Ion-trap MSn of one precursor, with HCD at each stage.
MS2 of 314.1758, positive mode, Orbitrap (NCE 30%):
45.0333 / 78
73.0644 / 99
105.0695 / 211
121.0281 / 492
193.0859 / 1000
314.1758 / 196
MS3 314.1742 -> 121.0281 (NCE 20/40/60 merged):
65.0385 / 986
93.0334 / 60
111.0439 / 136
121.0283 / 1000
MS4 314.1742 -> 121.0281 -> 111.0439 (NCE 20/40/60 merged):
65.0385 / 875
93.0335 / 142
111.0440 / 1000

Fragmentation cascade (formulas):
C19H24NO3+ -(C12H19NO)-> C7H5O2+
Ion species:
[M+H]+
Predicted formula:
C19H23NO3
Assigned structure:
CCOCCOc1ccc(C(=O)NCCc2ccccc2)cc1
